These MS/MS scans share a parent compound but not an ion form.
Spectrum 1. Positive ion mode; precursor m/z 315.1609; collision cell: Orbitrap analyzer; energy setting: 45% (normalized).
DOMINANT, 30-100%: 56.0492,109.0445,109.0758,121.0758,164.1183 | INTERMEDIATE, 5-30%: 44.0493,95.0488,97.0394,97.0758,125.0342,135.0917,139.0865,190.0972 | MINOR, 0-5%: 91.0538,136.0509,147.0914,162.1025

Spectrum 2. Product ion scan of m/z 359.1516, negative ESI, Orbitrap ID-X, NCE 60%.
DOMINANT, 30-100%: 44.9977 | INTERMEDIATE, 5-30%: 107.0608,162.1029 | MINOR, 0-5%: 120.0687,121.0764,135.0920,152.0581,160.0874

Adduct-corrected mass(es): 314.1536 from 315.1609 as [M+H]+, 314.1534 from 359.1516 as [M+HCOO]-.
Question: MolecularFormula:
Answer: C17H19FN4O
Question: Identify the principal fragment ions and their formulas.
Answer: from the [M+HCOO]- precursor, 162.1029 C9H12N3-, 160.0874 C9H10N3-, 120.0687 C7H8N2-, 107.0608 C6H7N2-
Question: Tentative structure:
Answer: O=C(NCc1ccc(F)cc1)N1CCn2nc(C3CC3)cc2C1
